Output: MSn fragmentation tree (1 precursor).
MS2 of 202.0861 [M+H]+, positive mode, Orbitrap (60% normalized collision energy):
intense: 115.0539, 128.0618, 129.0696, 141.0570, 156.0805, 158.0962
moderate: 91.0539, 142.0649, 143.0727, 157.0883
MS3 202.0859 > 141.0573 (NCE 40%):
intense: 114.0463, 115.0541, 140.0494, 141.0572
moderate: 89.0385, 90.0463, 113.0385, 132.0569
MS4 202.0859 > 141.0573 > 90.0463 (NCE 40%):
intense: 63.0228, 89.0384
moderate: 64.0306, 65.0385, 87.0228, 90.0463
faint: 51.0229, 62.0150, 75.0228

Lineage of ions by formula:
C12H12NO2+ -(C2H5O2)-> C10H7N+ -(C3HN)-> C7H6+
1. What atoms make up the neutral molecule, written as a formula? C12H11NO2
2. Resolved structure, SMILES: Cc1ccc2nc(C)c(C(=O)O)cc2c1
